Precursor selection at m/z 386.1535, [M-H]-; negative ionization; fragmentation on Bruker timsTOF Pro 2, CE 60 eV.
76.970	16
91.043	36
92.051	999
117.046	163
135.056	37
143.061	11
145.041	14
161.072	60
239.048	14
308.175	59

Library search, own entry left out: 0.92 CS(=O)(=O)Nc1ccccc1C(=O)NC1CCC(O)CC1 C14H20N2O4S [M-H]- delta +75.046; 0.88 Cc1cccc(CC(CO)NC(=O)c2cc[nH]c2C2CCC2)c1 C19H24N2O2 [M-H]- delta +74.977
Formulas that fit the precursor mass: C20H25N3O3S (-2.3 ppm), C18H19F2N7O (-2.9 ppm), C10H20F3N9O4 (+4.5 ppm), C11H30N7O2PS2 (-8.3 ppm), C13H27F2N5O2S2 (+8.7 ppm); 100 CHNOPSFCl formulas within 10 ppm
Provide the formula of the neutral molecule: C20H25N3O3S
Moieties: amide, tertiary amine, aniline nitrogen, sulfonamide, benzene ring, piperidine
SMILES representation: CS(=O)(=O)Nc1ccccc1C(=O)NC1CCN(Cc2ccccc2)CC1
Name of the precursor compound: N-(1-benzylpiperidin-4-yl)-2-methanesulfonamidobenzamide
